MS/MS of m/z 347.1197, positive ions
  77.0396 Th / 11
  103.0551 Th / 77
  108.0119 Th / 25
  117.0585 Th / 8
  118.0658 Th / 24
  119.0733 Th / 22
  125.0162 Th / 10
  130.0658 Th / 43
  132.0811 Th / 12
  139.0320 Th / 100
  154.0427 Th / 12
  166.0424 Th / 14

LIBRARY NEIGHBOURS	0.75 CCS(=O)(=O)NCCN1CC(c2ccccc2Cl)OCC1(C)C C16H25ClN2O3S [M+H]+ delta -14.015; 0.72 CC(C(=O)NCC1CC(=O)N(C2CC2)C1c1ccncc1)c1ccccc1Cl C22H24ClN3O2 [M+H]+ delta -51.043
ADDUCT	[M+H]+
NEUTRAL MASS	346.1118
CANDIDATE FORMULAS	C12H18N4O8 (-0.1 ppm), C15H21Cl2FN4 (-0.9 ppm), C15H23ClN2O3S (+1.8 ppm), C16H18N4O3S (+7.1 ppm), C13H22F3O5P (-9.5 ppm); 92 CHNOPSFCl formulas within 10 ppm
FORMULA	C15H23ClN2O3S
FRAGMENTS	130.0658 C9H8N+; 119.0733 C8H9N+; 118.0658 C8H8N+; 108.0119 C2H6NO2S+; 103.0551 C8H7+
GROUPS	tertiary amine, sulfonamide, benzene ring, morpholine, aryl chloride
SMILES	CC1COC(c2ccccc2Cl)CN1CCCNS(C)(=O)=O
INSTRUMENT	Bruker timsTOF Pro 2
COLLISION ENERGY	60 eV
CCS	173.7
